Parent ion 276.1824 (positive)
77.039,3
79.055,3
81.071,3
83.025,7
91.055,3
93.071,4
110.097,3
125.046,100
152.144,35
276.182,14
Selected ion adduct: [M+H]+. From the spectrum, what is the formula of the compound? C14H21N5O. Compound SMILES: n1(C)nncc1NC(=O)N1CC(C2CC2)CC1C1CC1. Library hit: rac-(2R,4S)-2,4-dicyclopropyl-N-(1-methyl-1H-1,2,3-triazol-5-yl)pyrrolidine-1-carboxamide. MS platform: Bruker timsTOF Pro 2. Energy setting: 20/40/60 eV combined. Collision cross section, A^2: 170.2.
